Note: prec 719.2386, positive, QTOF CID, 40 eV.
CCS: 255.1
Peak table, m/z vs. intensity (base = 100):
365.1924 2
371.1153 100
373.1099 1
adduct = [2M+Na]+
neutral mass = 348.1256
formula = C16H20N4O3S
precursor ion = C32H40N8NaO6S2+
